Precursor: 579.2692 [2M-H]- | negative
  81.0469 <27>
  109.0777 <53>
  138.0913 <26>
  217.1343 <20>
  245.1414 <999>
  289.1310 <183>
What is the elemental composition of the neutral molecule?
C14H18N4O3
Fragment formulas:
289.1310 C14H17N4O3-, 245.1414 C13H17N4O-
Count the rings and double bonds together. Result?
8
Which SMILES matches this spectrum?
O=C(O)c1cn(C2CCN(C(=O)C3CC=CCC3)C2)nn1
Instrument:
Bruker timsTOF Pro 2
CE:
stepped 20/40/60 eV
CCS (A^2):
235.8
